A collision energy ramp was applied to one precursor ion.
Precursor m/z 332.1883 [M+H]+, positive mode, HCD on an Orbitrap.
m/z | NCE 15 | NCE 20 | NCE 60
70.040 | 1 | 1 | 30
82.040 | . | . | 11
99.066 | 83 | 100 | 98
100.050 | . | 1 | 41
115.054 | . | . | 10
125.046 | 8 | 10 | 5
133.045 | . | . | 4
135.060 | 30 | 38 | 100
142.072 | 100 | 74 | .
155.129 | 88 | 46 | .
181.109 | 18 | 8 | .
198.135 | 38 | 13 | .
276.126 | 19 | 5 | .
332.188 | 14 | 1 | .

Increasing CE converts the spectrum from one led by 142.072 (C4H8N5O+) to one led by 135.060 (C9H8F+).
Fragments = 276.126 C13H15FN5O+; 198.135 C8H16N5O+; 181.109 C8H13N4O+; 155.129 C7H15N4+; 142.072 C4H8N5O+; 135.060 C9H8F+; 115.054 C9H7+; 99.066 C3H7N4+
Formula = C17H22FN5O
Smiles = CC(C)(C)n1ncnc1CNC(=O)NC1CCc2cc(F)ccc21
